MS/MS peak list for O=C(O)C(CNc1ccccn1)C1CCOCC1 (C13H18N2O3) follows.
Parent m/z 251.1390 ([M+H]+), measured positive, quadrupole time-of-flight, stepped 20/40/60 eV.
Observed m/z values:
107.0607:100 (C6H7N2+) / 78.0340:34 (C5H4N+) / 251.1395:29 (C13H19N2O3+) / 233.1292:21 (C13H17N2O2+) / 95.0493:4 (C6H7O+) / 80.0497:3 (C5H6N+) / 95.0605:2 (C5H7N2+)
